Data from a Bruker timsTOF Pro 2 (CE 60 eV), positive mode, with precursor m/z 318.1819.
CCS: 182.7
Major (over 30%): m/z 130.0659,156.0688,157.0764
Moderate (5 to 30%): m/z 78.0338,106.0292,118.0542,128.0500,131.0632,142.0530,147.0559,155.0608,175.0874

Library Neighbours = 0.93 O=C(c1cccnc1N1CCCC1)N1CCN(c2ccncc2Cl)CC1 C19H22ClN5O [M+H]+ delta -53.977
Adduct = [M+H]+
Formula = C17H23N3O3
Groups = carboxylic acid; amide; pyridine; pyrrolidine
Smiles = O=C(NC1CCC(C(=O)O)CC1)c1cccnc1N1CCCC1
